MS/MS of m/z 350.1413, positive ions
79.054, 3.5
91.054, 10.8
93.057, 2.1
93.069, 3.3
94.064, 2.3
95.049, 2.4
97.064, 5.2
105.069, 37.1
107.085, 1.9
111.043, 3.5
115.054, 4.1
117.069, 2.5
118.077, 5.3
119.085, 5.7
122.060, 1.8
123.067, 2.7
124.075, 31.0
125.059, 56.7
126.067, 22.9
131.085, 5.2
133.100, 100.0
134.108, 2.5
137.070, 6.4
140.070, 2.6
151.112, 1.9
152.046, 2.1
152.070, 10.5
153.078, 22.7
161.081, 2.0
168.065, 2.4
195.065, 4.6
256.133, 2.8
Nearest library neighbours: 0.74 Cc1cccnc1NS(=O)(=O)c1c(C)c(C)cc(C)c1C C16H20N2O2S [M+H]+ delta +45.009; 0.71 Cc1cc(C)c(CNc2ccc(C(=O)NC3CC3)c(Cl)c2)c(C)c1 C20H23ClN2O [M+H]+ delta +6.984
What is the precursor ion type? [M+H]+
What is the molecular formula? C18H23NO4S
Predicted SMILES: COc1cc(NS(=O)(=O)c2c(C)c(C)cc(C)c2C)cc(OC)c1
Instrument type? Orbitrap ID-X
Energy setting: NCE 60
